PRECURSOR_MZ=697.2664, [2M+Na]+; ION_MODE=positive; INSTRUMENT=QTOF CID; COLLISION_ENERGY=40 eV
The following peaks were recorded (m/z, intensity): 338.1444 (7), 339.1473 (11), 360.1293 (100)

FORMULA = C17H18F3N3O
